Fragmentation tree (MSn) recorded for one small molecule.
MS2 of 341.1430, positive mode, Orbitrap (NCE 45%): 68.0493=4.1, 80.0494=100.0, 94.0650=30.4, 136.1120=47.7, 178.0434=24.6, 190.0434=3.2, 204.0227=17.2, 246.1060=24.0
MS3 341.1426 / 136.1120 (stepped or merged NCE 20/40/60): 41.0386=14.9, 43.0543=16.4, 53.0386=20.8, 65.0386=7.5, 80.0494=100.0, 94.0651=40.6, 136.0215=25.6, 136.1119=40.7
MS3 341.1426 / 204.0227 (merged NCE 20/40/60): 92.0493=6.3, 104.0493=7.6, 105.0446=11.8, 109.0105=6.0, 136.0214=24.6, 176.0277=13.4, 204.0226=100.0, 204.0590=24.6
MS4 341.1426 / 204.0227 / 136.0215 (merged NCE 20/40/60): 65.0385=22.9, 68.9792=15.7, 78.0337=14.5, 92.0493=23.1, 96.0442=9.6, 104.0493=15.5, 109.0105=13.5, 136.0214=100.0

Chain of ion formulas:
C18H21N4OS+, minus C9H7N3OS gives C9H14N+
C18H21N4OS+, minus C9H15N gives C9H6N3OS+
{"adduct": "[M+H]+", "formula": "C18H20N4OS", "smiles": "CC(C)CC(C(=O)Nc1nc(-c2cccnc2)cs1)n1cccc1"}
